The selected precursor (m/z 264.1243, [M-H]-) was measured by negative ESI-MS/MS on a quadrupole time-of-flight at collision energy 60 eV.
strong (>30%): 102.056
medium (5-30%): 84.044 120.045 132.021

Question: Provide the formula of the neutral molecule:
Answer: C14H19NO4
Question: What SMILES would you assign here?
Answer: CCOc1ccc(CC(=O)NCCCC(=O)O)cc1
Question: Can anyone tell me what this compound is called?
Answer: 4-[2-(4-ethoxyphenyl)acetamido]butanoic acid
